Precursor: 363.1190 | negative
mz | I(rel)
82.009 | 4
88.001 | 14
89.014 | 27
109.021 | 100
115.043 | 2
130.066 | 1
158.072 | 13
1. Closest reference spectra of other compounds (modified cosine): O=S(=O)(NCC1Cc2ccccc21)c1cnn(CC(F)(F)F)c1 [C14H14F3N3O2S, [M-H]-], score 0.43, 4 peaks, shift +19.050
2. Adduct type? [M-H]-
3. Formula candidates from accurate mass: C8H17ClF4N10 (+0.1 ppm), C16H15F3N6O (+0.9 ppm), C14H23ClFN4O2P (+8.7 ppm), C15H22F6OS (-9.0 ppm); 113 CHNOPSFCl formulas within 10 ppm
4. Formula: C16H15F3N6O
5. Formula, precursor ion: C16H14F3N6O-
6. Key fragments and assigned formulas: 158.072 C9H8N3-, 109.021 C5H2FN2-, 89.014 C5HN2-
7. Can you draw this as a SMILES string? Cn1cc(C(F)(F)F)c(C(=O)NCCc2nc(-c3ccccc3)n[nH]2)n1
8. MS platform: Bruker timsTOF Pro 2
9. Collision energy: 60 eV
10. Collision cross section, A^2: 184.4
